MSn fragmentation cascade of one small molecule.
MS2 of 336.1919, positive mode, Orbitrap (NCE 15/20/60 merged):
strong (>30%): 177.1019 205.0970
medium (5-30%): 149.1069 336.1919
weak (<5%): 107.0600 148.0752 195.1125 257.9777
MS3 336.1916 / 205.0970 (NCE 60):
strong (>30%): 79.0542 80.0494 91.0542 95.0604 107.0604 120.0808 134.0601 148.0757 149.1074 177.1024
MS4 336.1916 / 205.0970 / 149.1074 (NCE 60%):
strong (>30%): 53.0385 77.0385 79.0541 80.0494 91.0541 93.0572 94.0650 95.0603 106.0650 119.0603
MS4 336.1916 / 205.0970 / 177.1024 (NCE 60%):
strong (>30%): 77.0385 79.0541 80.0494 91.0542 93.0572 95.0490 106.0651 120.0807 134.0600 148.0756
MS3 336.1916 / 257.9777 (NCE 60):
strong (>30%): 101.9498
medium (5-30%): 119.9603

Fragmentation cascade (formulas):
C17H26N3O4+, minus C6H13NO2 gives C11H13N2O2+, minus C2O2 gives C9H13N2+
C17H26N3O4+, minus C6H13NO2 gives C11H13N2O2+, minus CO gives C10H13N2O+
Determine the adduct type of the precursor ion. [M+H]+. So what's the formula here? C17H25N3O4. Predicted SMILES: CC(C)CC(NC(=O)Cn1nc2c(cc1=O)CCCCC2)C(=O)O.
